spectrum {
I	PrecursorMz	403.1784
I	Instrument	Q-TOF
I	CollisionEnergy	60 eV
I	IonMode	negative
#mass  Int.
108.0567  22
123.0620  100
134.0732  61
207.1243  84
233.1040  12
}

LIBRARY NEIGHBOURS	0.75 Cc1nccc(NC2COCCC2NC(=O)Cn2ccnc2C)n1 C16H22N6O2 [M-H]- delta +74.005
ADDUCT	[M+HCOO]-
FORMULA	C19H23FN4O2
PRECURSOR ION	C20H24FN4O4-
FRAGMENTS	207.1243 C10H15N4O-; 123.0620 C8H8F-; 108.0567 C5H6N3-
GROUPS	amide; benzene ring; pyrimidine; aryl fluoride
SMILES	c1cc(F)c(CC(=O)NC2CCOCC2Nc2ccnc(C)n2)cc1C
